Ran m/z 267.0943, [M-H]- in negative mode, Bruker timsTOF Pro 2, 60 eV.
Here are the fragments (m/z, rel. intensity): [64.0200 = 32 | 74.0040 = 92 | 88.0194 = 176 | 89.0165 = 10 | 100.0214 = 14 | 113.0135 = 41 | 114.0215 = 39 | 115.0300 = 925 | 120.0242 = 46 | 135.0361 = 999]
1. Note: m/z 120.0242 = C7H3FN-
2. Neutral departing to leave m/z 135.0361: C9H8O
3. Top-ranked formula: C16H13FN2O
4. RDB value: 11
5. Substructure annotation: alcohol; aniline nitrogen; nitrile; benzene ring; aryl fluoride
6. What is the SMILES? C1(Nc2cccc(F)c2C#N)c2ccccc2CC1O
